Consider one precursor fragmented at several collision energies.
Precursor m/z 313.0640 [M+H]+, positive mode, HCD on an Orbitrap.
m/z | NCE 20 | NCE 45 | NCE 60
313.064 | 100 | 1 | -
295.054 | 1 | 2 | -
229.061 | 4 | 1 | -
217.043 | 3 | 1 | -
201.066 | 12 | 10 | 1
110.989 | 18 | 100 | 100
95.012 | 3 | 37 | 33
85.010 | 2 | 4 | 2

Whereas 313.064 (C16H13N2O3S+) is the most intense fragment under gentle conditions, 110.989 (C5H3OS+) prevails under harsh ones.
Main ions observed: 201.066 C11H9N2O2+, 110.989 C5H3OS+, 95.012 C5H3O2+
Give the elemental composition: C16H12N2O3S
Putative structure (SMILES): O=C(Nc1ccc(NC(=O)c2cccs2)cc1)c1ccco1
